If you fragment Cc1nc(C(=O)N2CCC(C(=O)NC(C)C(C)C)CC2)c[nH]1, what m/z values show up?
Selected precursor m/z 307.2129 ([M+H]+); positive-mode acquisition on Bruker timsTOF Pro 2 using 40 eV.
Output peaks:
m/z | Rel. Int. | ion
----- | ----- | -----
81.0452 | 51 | C4H5N2+
84.0812 | 148 | C5H10N+
94.0656 | 31 | C6H8N+
109.0401 | 999 | C5H5N2O+
111.0921 | 46 | C6H11N2+
112.0762 | 496 | C6H10NO+
192.1139 | 27 | C10H14N3O+
199.1811 | 84 | C11H23N2O+
